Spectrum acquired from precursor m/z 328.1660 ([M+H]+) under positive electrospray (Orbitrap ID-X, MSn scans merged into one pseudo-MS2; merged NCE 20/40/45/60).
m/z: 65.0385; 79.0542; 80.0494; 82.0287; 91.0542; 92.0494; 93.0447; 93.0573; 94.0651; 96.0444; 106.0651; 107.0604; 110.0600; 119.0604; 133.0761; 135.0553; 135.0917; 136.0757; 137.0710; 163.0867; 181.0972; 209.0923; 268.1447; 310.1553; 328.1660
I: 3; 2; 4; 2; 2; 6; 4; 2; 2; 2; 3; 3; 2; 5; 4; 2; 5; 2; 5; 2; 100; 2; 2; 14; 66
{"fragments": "310.1553 C18H20N3O2+, 137.0710 C7H9N2O+, 135.0917 C8H11N2+, 119.0604 C7H7N2+, 92.0494 C6H6N+", "neutral_losses": "H2O (water) to 310.1553", "formula": "C18H21N3O3", "rdbe": "10", "smiles": "O1CCN(c2ccnc(C(=O)Nc3cc(C)ccc3OC)c2)CC1"}
